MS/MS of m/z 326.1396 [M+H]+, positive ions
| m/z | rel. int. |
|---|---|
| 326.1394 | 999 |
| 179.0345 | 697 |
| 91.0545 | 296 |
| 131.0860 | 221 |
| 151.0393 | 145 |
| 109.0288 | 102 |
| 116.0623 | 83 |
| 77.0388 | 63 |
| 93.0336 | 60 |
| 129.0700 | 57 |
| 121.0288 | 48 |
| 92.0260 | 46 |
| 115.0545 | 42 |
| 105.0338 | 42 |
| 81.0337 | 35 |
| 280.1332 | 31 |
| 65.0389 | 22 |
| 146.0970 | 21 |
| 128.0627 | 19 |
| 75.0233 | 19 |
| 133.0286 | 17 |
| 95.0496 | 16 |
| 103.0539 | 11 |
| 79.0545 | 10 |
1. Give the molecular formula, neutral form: C19H19NO4
2. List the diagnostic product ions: 105.0338 = benzoyl, 91.0545 = benzyl/tropylium, 77.0388 = phenyl
3. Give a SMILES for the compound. c1ccc(OCC(=O)O)cc1C(=O)N1Cc2ccccc2CC1C
4. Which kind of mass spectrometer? Bruker timsTOF Pro 2
5. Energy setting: 20/40/60 eV combined
6. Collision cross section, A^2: 177.9
